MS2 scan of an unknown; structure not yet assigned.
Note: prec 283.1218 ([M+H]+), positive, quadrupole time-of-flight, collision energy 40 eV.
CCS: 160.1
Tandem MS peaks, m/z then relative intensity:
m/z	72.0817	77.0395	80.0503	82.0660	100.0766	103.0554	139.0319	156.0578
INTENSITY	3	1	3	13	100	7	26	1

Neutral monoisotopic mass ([M+H]+): 283.1218 - 1.0073 = 282.1145 Da
Taking C14H19ClN2O2 from the 26 candidates at 10 ppm (+3.6 ppm error, RDBE 6).
How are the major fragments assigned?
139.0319 C8H8Cl+, loss of C6H12N2O2
103.0554 C8H7+, loss of C6H13ClN2O2
100.0766 C5H10NO+, loss of C9H10ClNO
82.0660 C5H8N+, loss of C9H12ClNO2
72.0817 C4H10N+, loss of C10H10ClNO2
Substructures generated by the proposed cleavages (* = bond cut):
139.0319 *CCc1ccccc1Cl
103.0554 *CCc1ccccc1*
100.0766 *C1NCCOC1C
The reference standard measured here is (2R,3S)-N-[2-(2-chlorophenyl)ethyl]-2-methylmorpholine-3-carboxamide, C14H19ClN2O2, CC1OCCNC1C(=O)NCCc1ccccc1Cl.
Isomeric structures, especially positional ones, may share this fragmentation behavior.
